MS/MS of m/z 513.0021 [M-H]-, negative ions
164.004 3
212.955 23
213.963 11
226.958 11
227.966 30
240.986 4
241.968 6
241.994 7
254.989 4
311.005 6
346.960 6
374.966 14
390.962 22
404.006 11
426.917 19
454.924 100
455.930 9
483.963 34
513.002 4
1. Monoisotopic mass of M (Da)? 514.0109
2. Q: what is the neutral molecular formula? C18H18N4O6S4
3. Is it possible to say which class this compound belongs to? Organoheterocyclic compounds > Benzothiazoles
4. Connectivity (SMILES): CCn1c(=NN=c2sc3cc(S(=O)(=O)O)ccc3n2CC)sc2cc(S(=O)(=O)O)ccc21
5. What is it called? ABTS
6. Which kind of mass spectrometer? Orbitrap ID-X
7. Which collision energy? 60% (normalized)
